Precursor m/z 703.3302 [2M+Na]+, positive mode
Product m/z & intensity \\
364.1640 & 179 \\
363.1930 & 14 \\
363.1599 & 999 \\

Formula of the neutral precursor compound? C19H21FN4O
Molecular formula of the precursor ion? C38H42F2N8NaO2+
Instrument: Bruker timsTOF Pro 2
Collision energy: 40 eV
CCS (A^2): 275.1
